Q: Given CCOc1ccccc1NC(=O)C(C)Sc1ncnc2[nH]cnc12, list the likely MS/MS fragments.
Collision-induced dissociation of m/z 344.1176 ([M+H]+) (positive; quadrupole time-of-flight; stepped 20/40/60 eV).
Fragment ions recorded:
strong (>30%): 179.039 [C7H7N4S+] 207.034 [C8H7N4OS+]
medium (5-30%): 119.036 [C5H3N4+] 121.051 [C5H5N4+] 153.023 [C5H5N4S+]
weak (<5%): 118.040 126.012 145.051
CCS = 181.9
